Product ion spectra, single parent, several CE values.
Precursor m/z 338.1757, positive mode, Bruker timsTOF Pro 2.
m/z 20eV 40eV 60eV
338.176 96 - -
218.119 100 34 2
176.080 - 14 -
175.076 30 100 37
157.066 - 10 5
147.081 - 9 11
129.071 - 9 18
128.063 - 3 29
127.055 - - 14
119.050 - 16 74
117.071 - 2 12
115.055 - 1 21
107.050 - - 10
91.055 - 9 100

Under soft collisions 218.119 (C13H16NO2+) leads; under hard collisions 91.055 (C7H7+) leads.
Question: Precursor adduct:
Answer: [M+H]+
Question: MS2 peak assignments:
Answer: 218.119 C13H16NO2+, 175.076 C11H11O2+, 147.081 C10H11O+, 129.071 C10H9+, 128.063 C10H8+, 127.055 C10H7+, 119.050 C8H7O+, 117.071 C9H9+
Question: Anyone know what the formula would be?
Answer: C21H23NO3
Question: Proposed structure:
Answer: O=C(c1cccc(C2CCOC2)c1)N1CCOCC1c1ccccc1
Question: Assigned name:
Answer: 4-[3-(oxolan-3-yl)benzoyl]-3-phenylmorpholine
